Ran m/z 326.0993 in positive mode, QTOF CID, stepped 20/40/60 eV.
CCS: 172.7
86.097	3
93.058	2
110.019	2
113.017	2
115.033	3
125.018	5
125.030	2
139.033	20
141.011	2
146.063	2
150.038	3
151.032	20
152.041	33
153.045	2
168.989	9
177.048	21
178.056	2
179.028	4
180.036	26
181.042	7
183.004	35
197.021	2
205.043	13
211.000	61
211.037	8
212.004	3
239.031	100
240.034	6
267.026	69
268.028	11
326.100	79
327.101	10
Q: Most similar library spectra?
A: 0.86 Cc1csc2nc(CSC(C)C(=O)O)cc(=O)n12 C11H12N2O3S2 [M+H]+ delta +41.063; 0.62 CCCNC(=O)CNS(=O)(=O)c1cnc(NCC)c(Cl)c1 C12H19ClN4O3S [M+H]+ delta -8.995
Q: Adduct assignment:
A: [M+H]+
Q: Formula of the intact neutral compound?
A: C14H19N3O2S2
Q: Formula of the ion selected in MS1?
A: C14H20N3O2S2+
Q: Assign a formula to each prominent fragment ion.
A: 267.026 C11H11N2O2S2+; 239.031 C10H11N2OS2+; 211.000 C8H7N2OS2+; 183.004 C7H7N2S2+; 180.036 C8H8N2OS+; 152.041 C7H8N2S+; 151.032 C7H7N2S+; 139.033 C6H7N2S+
Q: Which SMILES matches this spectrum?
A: c1c(CSC(C)C(=O)NCCC)nc2scc(C)n2c1=O
